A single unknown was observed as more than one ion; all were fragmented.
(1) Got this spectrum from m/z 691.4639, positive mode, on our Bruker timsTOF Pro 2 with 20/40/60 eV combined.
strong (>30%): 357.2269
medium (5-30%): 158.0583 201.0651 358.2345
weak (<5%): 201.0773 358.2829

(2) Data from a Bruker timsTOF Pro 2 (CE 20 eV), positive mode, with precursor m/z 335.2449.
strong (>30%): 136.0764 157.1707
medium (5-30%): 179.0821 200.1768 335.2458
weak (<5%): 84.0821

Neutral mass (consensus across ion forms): 334.2373 from 691.4639 as [2M+Na]+; 334.2376 from 335.2449 as [M+H]+
State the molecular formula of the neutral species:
C18H30N4O2
Major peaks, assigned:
from the [M+H]+ precursor, 200.1768 C10H22N3O+, 179.0821 C9H11N2O2+, 157.1707 C9H21N2+, 136.0764 C8H10NO+, 84.0821 C5H10N+
Any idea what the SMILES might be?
CCN(CC)C1CCN(C(=O)NCc2c(C)cc(C)[nH]c2=O)CC1
